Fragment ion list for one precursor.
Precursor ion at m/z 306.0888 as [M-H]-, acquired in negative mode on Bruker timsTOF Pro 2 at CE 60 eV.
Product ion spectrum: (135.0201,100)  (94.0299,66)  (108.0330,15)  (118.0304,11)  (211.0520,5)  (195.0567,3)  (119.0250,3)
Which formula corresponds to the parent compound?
C17H13N3O3
Top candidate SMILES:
O(c1ccc(C(=O)Nc2cnccc2O)cc1)c1cccnc1
